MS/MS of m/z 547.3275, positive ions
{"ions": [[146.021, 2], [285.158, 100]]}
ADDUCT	[2M+Na]+
NEUTRAL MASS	262.1681
FORMULA	C15H22N2O2
FRAGMENTS	285.158 C15H22N2NaO2+
GROUPS	amide, alcohol, pyridine
SMILES	CC(CO)(NC(=O)c1ccccn1)C1CCCCC1
INSTRUMENT	Bruker timsTOF Pro 2
COLLISION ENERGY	20/40/60 eV combined
CCS	241.6
